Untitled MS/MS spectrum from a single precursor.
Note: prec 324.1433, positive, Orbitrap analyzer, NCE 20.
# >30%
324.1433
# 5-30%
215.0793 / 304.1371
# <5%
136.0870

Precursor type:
[M+H]+
Molecular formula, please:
C15H16F3N5
Tentative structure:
Cc1cncnc1N1CCN(c2ccc(C(F)(F)F)cn2)CC1
